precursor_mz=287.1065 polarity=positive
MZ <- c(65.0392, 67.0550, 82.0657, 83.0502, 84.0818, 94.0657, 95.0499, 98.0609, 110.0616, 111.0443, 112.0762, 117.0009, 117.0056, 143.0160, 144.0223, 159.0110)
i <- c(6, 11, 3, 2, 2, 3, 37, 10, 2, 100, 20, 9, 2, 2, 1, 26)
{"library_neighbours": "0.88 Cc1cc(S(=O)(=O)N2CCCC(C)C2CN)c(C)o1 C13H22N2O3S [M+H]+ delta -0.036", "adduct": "[M+H]+", "formula": "C12H18N2O4S", "fragments": "159.0110 C6H7O3S+, 112.0762 C6H10NO+, 98.0609 C5H8NO+, 95.0499 C6H7O+, 67.0550 C5H7+", "smiles": "C(NS(=O)(=O)c1cc(C)oc1C)C1(C)CCC(=O)N1", "name": "2,5-dimethyl-N-[(2-methyl-5-oxopyrrolidin-2-yl)methyl]furan-3-sulfonamide", "instrument": "Bruker timsTOF Pro 2", "collision_energy": "40 eV", "ccs": "166.3"}
